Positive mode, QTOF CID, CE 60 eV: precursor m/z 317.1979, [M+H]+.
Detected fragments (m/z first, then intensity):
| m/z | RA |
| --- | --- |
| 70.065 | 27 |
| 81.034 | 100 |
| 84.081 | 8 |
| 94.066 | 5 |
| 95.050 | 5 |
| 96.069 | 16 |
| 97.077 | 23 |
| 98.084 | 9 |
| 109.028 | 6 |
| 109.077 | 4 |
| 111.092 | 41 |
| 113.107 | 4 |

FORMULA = C17H24N4O2
SMILES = CN1CCN(C(=O)c2ccc(Cn3nc(C)cc3C)o2)C(C)C1
